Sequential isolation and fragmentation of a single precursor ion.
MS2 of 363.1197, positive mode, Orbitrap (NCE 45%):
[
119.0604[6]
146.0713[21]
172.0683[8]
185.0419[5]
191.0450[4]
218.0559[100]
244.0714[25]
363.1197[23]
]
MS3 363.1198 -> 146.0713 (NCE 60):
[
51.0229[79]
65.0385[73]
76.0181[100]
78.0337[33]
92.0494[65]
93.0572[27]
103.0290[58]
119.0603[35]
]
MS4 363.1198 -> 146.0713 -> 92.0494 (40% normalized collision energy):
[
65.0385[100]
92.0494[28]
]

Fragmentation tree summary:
C16H17F2N6S+ -(C8H9F2N3S)-> C8H8N3+ -(C2H2N2)-> C6H6N+
Q: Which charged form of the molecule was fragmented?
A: [M+H]+
Q: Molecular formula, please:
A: C16H16F2N6S
Q: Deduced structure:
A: CSc1nc(C(F)F)cc(N2CCN(c3ccc(C#N)nc3)CC2)n1
